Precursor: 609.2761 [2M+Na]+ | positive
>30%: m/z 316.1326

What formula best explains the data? C16H20FNO3
Best-matching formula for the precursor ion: C32H40F2N2NaO6+
Which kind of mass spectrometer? Bruker timsTOF Pro 2
Energy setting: 40 eV
CCS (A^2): 237.0
